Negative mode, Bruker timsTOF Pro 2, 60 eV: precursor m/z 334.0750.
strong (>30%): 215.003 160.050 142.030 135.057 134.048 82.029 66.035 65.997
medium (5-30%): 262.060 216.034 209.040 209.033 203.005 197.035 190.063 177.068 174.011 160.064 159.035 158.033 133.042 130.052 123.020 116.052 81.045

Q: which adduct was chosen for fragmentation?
[M-H]-
Which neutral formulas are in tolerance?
C16H15ClFN3O2 (-4.2 ppm), C10H23Cl2N3O3S (-4.3 ppm), C11H15ClFN5O4 (+7.8 ppm); 80 CHNOPSFCl formulas within 10 ppm
Give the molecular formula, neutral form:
C16H15ClFN3O2
Translate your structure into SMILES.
CN(Cc1c(F)cccc1Cl)C(=O)c1cc(=O)[nH]c(C2CC2)n1
